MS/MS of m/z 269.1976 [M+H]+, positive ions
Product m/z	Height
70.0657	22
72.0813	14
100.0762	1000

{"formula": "C13H24N4O2", "fragments": "100.0762 C5H10NO+", "smiles": "C1CN(Cc2nnc(C)n2CC)C(CCOC)CO1", "name": "4-[(4-ethyl-5-methyl-4H-1,2,4-triazol-3-yl)methyl]-3-(2-methoxyethyl)morpholine", "instrument": "Bruker timsTOF Pro 2", "collision_energy": "40 eV", "ccs": "161.1"}
